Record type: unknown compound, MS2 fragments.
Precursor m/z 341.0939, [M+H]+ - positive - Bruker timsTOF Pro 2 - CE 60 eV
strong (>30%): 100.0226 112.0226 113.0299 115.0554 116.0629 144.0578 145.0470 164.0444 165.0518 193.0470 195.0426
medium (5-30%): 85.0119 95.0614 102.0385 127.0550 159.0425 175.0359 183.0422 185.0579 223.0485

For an [M+H]+ ion, the uncharged species has mass 341.0939 - 1.0073 = 340.0866 Da.
Accurate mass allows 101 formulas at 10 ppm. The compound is C16H15F3N2OS (+2.7 ppm, 9 rings plus double bonds).
MS2 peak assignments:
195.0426 C11H6F3+, loss of C5H10N2OS
193.0470 C11H7F2O+, loss of C5H9FN2S
185.0579 C10H8F3+, loss of C6H8N2OS
159.0425 C8H6F3+, loss of C8H10N2OS
144.0578 C10H8O+, loss of C6H8F3N2S
Which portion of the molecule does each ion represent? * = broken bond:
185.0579 *C1CC1c1cccc(C(F)(F)F)c1
159.0425 *C(*)c1cccc(C(F)(F)F)c1
144.0578 *C(=O)C1CC1c1cccc(*)c1
Verdict: N-[(4-methyl-1,3-thiazol-5-yl)methyl]-2-[3-(trifluoromethyl)phenyl]cyclopropane-1-carboxamide, formula C16H15F3N2OS, SMILES Cc1ncsc1CNC(=O)C1CC1c1cccc(C(F)(F)F)c1.
